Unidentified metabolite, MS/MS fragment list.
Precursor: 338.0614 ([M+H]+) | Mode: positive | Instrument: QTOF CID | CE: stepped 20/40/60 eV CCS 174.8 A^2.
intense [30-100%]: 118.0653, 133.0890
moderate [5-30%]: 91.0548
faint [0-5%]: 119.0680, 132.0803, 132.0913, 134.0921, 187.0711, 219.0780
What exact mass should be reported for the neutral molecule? 337.0539
What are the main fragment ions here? 133.0890 C9H11N+; 118.0653 C8H8N+; 91.0548 C7H7+
Diagnostic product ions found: 91.0548 = benzyl/tropylium
Determine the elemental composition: C16H16ClNO3S
What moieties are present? methoxy, aniline nitrogen, sulfonamide, benzene ring, aryl chloride
What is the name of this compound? 1-(4-chloro-3-methoxybenzenesulfonyl)-2-methyl-2,3-dihydro-1H-indole
Tentative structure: COc1cc(S(=O)(=O)N2c3ccccc3CC2C)ccc1Cl
